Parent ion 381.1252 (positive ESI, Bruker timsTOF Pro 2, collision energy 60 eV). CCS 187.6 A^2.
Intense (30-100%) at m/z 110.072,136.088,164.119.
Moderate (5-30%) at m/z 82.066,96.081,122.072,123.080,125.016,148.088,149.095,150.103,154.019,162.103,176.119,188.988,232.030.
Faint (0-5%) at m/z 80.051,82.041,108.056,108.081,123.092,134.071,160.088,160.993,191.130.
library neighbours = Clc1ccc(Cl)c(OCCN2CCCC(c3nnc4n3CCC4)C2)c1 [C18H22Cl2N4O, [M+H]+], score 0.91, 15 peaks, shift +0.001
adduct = [M+H]+
candidate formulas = C18H22Cl2N4O (+2.3 ppm), C11H21ClN8O3S (+8.8 ppm), C20H25ClO3S (-8.9 ppm); 149 CHNOPSFCl formulas within 10 ppm
formula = C18H22Cl2N4O
precursor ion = C18H23Cl2N4O+
groups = tertiary amine, benzene ring, piperidine, aryl chloride
smiles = Clc1ccc(OCCN2CCCC(c3nnc4n3CCC4)C2)c(Cl)c1
